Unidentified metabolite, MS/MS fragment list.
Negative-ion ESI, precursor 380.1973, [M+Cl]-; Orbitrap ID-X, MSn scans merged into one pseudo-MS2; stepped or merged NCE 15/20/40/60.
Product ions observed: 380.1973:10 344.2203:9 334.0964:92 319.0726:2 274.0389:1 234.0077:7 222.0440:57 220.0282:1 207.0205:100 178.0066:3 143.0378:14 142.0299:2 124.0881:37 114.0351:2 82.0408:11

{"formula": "C17H27N7O", "smiles": "CCCn1nccc1NC(=O)NC1CCCN(c2cc(C)nn2C)C1"}
